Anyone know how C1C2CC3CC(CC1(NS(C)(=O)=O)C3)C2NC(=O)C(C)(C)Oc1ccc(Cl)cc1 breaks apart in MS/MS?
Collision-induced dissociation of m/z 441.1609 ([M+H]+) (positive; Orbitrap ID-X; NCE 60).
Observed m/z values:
# Major (> 30 %)
58.0650 [C3H8N+], 91.0540, 133.1011 [C10H13+], 150.1277 [C10H16N+], 228.1058 [C11H18NO2S+], 285.1640 [C14H25N2O2S+]
# Moderate (5–30 %)
148.1121 [C10H14N+], 149.1200 [C10H15N+]
